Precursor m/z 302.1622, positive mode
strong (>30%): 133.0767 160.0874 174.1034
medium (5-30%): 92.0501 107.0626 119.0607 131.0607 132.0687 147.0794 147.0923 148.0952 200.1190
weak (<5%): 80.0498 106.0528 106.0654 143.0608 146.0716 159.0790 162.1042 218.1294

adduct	[M+H]+
candidate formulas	C15H19N5O2 (+3.5 ppm), C11H24FNO7 (+4.1 ppm), C20H19N3 (-9.9 ppm); 22 CHNOPSFCl formulas within 10 ppm
formula	C15H19N5O2
smiles	Cc1cc(N2CC(O)CC2c2nc(C)no2)nc(C2CC2)n1
instrument	Bruker timsTOF Pro 2
collision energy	60 eV
ccs	171.5
